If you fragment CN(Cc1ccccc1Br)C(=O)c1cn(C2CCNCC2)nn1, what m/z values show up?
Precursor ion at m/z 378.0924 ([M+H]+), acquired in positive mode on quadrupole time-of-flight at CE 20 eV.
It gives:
[378.0931, 63]; [295.0192, 100]; [267.0127, 23]; [254.1425, 34]; [200.0077, 44]; [173.0841, 19]; [168.9650, 50]; [84.0816, 86]
